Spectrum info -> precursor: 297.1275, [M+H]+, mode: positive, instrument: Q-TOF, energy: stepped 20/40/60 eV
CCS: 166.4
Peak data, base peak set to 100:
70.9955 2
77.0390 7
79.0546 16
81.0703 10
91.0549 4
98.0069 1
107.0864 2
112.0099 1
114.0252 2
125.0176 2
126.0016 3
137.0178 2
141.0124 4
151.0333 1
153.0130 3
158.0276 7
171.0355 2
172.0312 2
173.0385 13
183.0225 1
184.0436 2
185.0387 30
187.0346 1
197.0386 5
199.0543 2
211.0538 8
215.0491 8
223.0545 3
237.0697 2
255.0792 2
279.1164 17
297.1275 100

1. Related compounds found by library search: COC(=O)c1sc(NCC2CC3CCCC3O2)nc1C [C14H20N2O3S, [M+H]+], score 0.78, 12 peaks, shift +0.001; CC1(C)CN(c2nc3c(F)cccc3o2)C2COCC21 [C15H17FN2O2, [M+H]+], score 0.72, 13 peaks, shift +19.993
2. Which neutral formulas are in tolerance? C14H20N2O3S (+2.6 ppm), C9H21ClN6OS (+5.5 ppm), C15H13FN6 (+5.6 ppm), C8H21N6O2PS (+6.1 ppm); 32 CHNOPSFCl formulas within 10 ppm
3. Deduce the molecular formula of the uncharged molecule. C14H20N2O3S
4. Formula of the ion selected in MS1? C14H21N2O3S+
5. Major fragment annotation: 279.1164 C14H19N2O2S+, 185.0387 C7H9N2O2S+, 79.0546 C6H7+
6. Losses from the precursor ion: H2O (water) to 279.1164
7. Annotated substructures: ester; methoxy; thiazole
8. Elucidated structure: COC(=O)c1sc(NCC2CCC(C3CC3)O2)nc1C
9. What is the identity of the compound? methyl 2-{[(5-cyclopropyloxolan-2-yl)methyl]amino}-4-methyl-1,3-thiazole-5-carboxylate
